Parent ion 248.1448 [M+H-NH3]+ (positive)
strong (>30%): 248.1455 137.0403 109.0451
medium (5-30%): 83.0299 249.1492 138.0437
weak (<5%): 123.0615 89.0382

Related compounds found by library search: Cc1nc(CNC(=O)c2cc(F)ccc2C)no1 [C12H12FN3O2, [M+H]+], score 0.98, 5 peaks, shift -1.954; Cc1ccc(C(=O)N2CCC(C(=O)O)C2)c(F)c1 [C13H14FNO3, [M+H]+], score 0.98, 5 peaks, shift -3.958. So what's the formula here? C15H21FN2O. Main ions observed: 137.0403 C8H6FO+; 109.0451 C7H6F+. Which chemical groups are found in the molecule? amide, primary amine, benzene ring, piperidine, aryl fluoride. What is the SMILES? Cc1ccc(F)c(C(=O)N2CCCC(C)C2CN)c1. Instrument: Bruker timsTOF Pro 2. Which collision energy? 20/40/60 eV combined. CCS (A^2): 152.5.
